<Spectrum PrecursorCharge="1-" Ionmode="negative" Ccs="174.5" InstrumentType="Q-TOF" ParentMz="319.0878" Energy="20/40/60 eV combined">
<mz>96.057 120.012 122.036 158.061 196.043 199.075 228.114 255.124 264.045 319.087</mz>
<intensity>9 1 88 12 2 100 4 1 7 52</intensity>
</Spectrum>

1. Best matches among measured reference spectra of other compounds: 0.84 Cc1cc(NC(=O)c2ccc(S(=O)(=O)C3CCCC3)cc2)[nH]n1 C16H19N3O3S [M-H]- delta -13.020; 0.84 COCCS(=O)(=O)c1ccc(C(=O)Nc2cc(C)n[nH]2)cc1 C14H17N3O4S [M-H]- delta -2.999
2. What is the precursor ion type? [M-H]-
3. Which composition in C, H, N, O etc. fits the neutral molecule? C14H16N4O3S
4. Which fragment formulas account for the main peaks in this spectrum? 264.045 C11H10N3O3S-; 122.036 C5H4N3O-; 96.057 C4H6N3-
5. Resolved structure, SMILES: Cc1c[nH]nc1NC(=O)c1cccc(S(=O)(=O)NC2CC2)c1
